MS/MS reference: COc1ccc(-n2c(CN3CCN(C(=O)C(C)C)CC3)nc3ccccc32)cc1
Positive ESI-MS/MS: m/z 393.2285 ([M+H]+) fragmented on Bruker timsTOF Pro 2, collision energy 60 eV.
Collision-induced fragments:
m/z (Th)	99.0923	168.0706	193.0767	194.0845	205.0768	206.0847	210.0801	221.0726	222.0796	225.1037	237.1034
RelativeIntensity	14	3	18	23	11	100	2	7	25	3	8
ann	C5H11N2+	C11H8N2+	C13H9N2+	C13H10N2+	C14H9N2+	C14H10N2+	C13H10N2O+	C14H9N2O+	C14H10N2O+	C14H13N2O+	C15H13N2O+
